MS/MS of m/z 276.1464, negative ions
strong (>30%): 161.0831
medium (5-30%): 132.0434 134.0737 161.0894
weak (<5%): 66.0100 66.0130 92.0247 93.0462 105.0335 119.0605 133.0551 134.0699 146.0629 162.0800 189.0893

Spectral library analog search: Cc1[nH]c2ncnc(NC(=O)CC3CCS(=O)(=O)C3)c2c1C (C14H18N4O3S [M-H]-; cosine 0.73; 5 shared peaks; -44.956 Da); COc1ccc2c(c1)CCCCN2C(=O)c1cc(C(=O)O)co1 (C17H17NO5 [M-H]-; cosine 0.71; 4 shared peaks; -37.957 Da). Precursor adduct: [M-H]-. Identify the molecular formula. C13H19N5O2. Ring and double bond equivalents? 7. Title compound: 2-[propyl({5-propyl-[1,2,4]triazolo[1,5-a]pyrimidin-7-yl})amino]acetic acid. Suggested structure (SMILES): CCCc1cc(N(CCC)CC(=O)O)n2ncnc2n1. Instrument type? Bruker timsTOF Pro 2. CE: 40 eV. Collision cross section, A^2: 170.4.
